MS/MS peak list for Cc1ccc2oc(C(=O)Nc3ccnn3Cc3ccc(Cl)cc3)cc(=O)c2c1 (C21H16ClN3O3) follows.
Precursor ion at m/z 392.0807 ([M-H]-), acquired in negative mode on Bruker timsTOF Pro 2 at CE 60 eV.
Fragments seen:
91.056 [77]
115.055 [226]
158.037 [155]
159.046 [999]
Ion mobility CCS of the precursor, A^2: 197.5
